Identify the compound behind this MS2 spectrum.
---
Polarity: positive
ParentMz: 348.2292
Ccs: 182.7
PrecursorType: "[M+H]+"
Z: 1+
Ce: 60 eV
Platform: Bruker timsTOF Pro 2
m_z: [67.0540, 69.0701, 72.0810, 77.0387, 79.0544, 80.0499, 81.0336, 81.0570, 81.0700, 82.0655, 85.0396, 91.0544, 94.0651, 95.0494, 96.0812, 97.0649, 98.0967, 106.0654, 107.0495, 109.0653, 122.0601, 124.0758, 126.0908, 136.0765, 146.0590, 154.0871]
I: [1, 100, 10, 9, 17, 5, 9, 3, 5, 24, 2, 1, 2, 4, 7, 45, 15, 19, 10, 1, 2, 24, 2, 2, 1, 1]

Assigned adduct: [M+H]+. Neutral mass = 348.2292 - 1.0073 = 347.2219 Da.
Mass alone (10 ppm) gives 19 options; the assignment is C19H29N3O3, error +3.0 ppm, RDBE 7.
So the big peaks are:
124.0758 C7H10NO+, loss of C12H20N2O2
106.0654 C7H8N+, loss of C12H22N2O3
98.0967 C6H12N+, loss of C13H18N2O3
97.0649 C6H9O+, loss of C13H21N3O2
82.0655 C5H8N+, loss of C14H22N2O3
79.0544 C6H7+, loss of C13H23N3O3
69.0701 C5H9+, loss of C14H21N3O3
Match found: C19H29N3O3 / Cc1ccc(C(CNC(=O)CNC(=O)C2CCCC2)N2CCCC2)o1
